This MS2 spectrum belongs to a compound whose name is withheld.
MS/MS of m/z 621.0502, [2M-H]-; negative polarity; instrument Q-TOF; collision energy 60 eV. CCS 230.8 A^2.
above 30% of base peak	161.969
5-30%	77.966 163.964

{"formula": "C13H13NO4S2", "smiles": "O=C(O)C(CNS(=O)(=O)c1cccs1)c1ccccc1"}
